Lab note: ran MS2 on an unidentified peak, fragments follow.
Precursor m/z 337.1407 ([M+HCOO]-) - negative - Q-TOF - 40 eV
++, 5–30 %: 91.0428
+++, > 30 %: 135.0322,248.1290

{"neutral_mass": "292.1423", "precursor_ion": "C16H21N2O6-", "formula": "C15H20N2O4", "rdbe": "7", "groups": "ester; methoxy; urea; benzene ring", "smiles": "COC1CCCCC1OC(=O)c1cccc(NC(N)=O)c1", "name": "2-methoxycyclohexyl 3-(carbamoylamino)benzoate"}
